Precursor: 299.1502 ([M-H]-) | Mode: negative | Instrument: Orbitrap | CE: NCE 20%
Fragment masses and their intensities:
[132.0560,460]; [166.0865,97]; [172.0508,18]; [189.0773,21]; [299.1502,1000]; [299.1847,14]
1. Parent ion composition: C16H19N4O2-
2. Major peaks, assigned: 166.0865 C9H12NO2-; 132.0560 C7H6N3-
3. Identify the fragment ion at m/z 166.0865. C9H12NO2-
4. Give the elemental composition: C16H20N4O2
5. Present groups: amide, benzene ring, imidazole
6. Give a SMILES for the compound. N(C(=O)CNC(=O)C1CCCCC1)c1nc2ccccc2[nH]1
